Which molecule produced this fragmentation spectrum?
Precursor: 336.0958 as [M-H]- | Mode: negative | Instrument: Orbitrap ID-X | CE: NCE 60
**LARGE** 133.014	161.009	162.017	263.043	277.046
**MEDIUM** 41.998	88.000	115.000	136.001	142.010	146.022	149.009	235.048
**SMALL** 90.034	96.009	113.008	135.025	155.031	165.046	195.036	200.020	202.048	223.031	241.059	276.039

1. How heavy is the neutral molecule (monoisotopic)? 337.1038
2. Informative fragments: 41.998 = cyanate
3. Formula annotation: C16H14F3N3O2
4. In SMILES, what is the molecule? O=C(c1cc(C(F)(F)F)c[nH]c1=O)N(Cc1ccccn1)C1CC1
